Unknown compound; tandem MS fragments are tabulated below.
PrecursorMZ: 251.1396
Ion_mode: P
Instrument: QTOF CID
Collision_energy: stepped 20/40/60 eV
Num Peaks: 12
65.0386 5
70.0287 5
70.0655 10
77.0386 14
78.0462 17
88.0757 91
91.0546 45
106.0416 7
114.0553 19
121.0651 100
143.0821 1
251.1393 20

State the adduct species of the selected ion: [M+H]+. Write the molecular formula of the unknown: C13H18N2O3. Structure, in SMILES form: COc1cccc(CNC(=O)N2CCOCC2)c1.
